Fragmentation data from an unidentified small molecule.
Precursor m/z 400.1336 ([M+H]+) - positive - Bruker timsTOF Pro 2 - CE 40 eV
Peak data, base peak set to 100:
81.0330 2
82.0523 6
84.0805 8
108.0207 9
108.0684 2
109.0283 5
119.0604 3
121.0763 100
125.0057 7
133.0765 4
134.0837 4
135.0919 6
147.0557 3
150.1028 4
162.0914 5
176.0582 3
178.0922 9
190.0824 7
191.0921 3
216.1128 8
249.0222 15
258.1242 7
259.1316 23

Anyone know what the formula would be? C20H21N3O4S. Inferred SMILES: O=C(c1ccc(CS(=O)(=O)c2ccccc2)o1)N1CCCCC1c1ncc[nH]1.
